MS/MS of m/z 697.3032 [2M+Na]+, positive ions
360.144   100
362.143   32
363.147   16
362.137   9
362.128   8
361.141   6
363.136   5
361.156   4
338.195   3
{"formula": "C17H24ClN3O2", "instrument": "Bruker timsTOF Pro 2", "collision_energy": "40 eV", "ccs": "273.1"}
